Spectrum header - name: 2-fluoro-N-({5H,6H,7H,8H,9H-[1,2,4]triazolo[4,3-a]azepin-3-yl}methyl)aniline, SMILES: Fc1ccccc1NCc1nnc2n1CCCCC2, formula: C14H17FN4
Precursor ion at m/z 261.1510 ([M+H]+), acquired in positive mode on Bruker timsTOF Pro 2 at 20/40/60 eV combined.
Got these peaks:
77.0392 11 C6H5+
82.0406 3 C3H4N3+
83.0483 13 C3H5N3+
96.0562 26 C4H6N3+
96.0813 6
122.0716 6 C6H8N3+
123.0791 4 C6H9N3+
124.0560 28 C7H7FN+
136.0873 5 C7H10N3+
138.1029 70 C7H12N3+
150.1029 64 C8H12N3+
261.1512 100 C14H18FN4+
